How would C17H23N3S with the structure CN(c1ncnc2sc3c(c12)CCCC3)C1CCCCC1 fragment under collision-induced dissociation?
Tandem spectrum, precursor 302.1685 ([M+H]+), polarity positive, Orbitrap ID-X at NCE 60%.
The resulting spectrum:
Intense (above 30% of base peak): m/z 220.090 [C11H14N3S+], 192.059 [C9H10N3S+]
Moderate (5-30%): m/z 62.018, 55.054 [C4H7+]
Faint (below 5%): m/z 218.075 [C11H12N3S+], 193.079, 178.056 [C9H10N2S+], 165.048, 83.085 [C6H11+], 46.995
